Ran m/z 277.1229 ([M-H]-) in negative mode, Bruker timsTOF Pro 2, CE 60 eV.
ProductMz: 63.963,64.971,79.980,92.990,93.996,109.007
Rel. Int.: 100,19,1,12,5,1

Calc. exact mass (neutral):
278.1300
Formulas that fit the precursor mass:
C11H22N2O4S (+0.5 ppm), C11H19F5O2 (-1.2 ppm), C10H20FN4O2P (-2.2 ppm), C6H17F3N6O3 (-4.5 ppm); 22 CHNOPSFCl formulas within 10 ppm
Which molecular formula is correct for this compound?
C11H22N2O4S
Candidate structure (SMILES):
CCC1CCN(S(=O)(=O)N(C)C(C)C(=O)O)CC1
